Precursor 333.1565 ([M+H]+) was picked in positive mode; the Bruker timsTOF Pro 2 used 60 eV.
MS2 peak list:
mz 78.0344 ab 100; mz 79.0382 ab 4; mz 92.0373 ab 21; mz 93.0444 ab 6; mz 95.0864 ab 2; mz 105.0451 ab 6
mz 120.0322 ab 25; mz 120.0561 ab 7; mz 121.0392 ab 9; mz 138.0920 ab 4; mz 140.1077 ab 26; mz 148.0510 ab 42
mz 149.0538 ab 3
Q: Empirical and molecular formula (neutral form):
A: C16H20N4O4
Q: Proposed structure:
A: O=C(O)CCC1CCCCN1C(=O)Cn1nc2ccccn2c1=O
